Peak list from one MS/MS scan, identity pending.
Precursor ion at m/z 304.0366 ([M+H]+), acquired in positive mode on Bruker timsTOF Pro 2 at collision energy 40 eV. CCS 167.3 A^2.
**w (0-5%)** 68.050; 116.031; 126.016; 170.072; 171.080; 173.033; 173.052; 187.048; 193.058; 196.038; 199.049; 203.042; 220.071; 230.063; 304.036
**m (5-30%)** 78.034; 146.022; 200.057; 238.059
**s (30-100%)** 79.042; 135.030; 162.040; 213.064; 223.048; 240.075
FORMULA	C11H8F3N3O2S
SMILES	O=S(=O)(Nc1cc(C(F)(F)F)ccn1)c1cccnc1
